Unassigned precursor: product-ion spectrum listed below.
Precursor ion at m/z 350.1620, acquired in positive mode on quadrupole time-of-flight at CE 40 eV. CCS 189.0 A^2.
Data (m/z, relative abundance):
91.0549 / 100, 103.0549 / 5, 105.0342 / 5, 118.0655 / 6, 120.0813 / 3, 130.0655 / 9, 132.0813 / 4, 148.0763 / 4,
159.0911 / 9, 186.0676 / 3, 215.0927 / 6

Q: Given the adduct [M+H]+, what is the neutral mass? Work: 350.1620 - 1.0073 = 349.1547 Da.
Mass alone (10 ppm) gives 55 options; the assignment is C19H19N5O2, error +2.4 ppm, RDBE 13.
Observed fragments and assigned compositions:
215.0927 C11H11N4O+, loss of C8H9NO
186.0676 C10H8N3O+, loss of C9H12N2O
159.0911 C10H11N2+, loss of C9H9N3O2
148.0763 C9H10NO+, loss of C10H10N4O
132.0813 C9H10N+, loss of C10H10N4O2
130.0655 C9H8N+, loss of C10H12N4O2
118.0655 C8H8N+, loss of C11H12N4O2
91.0549 C7H7+, loss of C12H13N5O2; benzyl/tropylium
The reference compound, O=C(CNC(=O)Cn1cc(-c2ccccc2)nn1)NCc1ccccc1, has the formula C19H19N5O2.
